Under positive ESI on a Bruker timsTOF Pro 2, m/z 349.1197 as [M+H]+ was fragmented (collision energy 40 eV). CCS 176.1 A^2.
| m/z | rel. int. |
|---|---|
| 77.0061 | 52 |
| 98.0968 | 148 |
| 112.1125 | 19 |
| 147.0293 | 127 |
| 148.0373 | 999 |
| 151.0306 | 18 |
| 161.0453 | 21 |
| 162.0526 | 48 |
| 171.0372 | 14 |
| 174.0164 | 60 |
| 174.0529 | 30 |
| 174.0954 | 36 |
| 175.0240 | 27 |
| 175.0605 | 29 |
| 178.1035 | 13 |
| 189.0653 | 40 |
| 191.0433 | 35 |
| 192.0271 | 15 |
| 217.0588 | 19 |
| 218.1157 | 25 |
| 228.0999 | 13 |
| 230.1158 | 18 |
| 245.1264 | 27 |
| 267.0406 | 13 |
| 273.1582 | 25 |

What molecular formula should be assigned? C15H19F3N2O2S. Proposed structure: CCC1(CC)CN(C(=O)c2ccncc2C(F)(F)F)CCS1=O.
